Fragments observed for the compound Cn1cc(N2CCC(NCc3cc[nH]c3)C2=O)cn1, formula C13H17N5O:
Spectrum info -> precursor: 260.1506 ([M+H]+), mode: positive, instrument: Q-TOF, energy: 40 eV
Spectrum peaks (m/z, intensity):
78.034 3 C5H4N+
80.050 100 C5H6N+
98.071 3 C4H8N3+
110.071 20 C5H8N3+
122.072 9 C6H8N3+
136.087 4 C7H10N3+
164.083 14 C8H10N3O+
181.109 11 C8H13N4O+
